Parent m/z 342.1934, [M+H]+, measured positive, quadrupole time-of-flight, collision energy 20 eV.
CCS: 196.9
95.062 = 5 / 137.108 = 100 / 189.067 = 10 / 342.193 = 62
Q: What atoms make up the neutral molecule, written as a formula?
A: C18H23N5O2
Q: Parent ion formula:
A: C18H24N5O2+
Q: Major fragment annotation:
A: 189.067 C10H9N2O2+, 137.108 C8H13N2+, 95.062 C5H7N2+
Q: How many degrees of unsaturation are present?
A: 10
Q: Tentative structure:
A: CC(C)C(NC(=O)c1ccc2[nH]c(=O)n(CC)c2c1)c1cnn(C)c1
